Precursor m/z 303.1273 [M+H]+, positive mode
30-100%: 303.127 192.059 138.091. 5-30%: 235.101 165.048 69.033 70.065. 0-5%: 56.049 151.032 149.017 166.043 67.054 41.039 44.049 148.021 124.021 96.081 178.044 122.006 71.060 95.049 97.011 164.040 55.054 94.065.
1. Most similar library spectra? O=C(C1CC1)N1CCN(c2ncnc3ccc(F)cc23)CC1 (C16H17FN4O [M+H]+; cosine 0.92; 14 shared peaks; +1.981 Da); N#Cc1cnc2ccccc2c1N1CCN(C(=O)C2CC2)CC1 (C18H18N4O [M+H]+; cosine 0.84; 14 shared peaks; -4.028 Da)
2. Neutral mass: 302.1201
3. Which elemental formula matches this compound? C15H18N4OS
4. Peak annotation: 235.101 C11H15N4S+, 192.059 C9H10N3S+, 138.091 C8H12NO+, 70.065 C4H8N+, 69.033 C4H5O+
5. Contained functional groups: amide, piperazine, thiophene, pyrimidine
6. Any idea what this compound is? 1-cyclopropanecarbonyl-4-{7-methylthieno[3,2-d]pyrimidin-4-yl}piperazine
7. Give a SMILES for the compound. Cc1csc2c(N3CCN(C(=O)C4CC4)CC3)ncnc12
8. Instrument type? Orbitrap ID-X, MSn scans merged into one pseudo-MS2
9. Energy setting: NCE 20/40/45/60 merged
